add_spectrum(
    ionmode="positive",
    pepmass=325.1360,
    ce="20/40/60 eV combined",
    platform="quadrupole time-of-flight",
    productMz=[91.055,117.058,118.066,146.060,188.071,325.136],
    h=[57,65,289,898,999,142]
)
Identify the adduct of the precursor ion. [M+H]+. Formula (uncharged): C16H18F2N2O3. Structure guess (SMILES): CC(=O)N1CCc2cc(C(=O)N3CC(F)(F)CC3CO)ccc21.
